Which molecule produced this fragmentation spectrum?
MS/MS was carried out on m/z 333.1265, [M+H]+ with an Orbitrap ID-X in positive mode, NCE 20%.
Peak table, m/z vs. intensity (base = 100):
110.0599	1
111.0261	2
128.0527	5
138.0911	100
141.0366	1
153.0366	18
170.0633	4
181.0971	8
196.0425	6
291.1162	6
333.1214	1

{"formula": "C17H20N2O3S", "smiles": "CCOc1ccc(NC(=O)NCCc2ccc(C(C)=O)s2)cc1"}
